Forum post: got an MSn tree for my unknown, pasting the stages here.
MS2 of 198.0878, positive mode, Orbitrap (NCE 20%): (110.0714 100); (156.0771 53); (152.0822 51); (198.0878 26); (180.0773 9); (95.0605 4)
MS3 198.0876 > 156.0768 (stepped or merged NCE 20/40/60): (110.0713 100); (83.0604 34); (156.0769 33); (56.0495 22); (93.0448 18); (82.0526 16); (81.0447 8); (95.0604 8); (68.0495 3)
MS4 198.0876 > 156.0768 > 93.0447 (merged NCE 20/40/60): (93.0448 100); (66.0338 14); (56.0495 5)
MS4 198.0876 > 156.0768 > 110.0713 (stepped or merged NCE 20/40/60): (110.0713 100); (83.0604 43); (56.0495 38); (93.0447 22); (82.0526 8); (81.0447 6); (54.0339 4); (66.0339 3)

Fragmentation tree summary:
C8H12N3O3+ -(C2H2O)-> C6H10N3O2+ -(CH5NO2)-> C5H5N2+
C8H12N3O3+ -(C2H2O)-> C6H10N3O2+ -(CH2O2)-> C5H8N3+
{"adduct": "[M+H]+", "formula": "C8H11N3O3", "smiles": "CC(=O)NC(Cc1cnc[nH]1)C(=O)O", "name": "N-Acetyl-L-histidine", "reported_from": "Caenorhabditis elegans"}
